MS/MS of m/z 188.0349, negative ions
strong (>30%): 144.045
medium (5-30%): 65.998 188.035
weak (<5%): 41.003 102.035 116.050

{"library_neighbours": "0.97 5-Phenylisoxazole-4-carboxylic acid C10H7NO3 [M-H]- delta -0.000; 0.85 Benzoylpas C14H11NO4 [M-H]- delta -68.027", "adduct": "[M-H]-", "neutral_mass": "189.0426", "formula": "C10H7NO3", "fragments": "144.045 C9H6NO-", "np_class": "Alkaloids / Anthranilic acid alkaloids / Acridone alkaloids", "smiles": "O=c1cc(C(=O)O)[nH]c2ccccc12", "name": "kynurenic acid", "instrument": "Orbitrap ID-X, MSn scans merged into one pseudo-MS2", "collision_energy": "stepped or merged NCE 15/20/40/60"}
